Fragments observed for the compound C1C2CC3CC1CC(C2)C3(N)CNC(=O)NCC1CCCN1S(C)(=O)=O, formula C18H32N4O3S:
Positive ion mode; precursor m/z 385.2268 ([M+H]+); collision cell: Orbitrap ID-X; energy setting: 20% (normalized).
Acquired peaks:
MAJOR at m/z 179.085 [C6H15N2O2S+] 181.169 [C11H21N2+] 368.200 [C18H30N3O3S+] 385.226 [C18H33N4O3S+].
MODERATE at m/z 152.118 [C8H14N3+] 164.143 [C11H18N+].
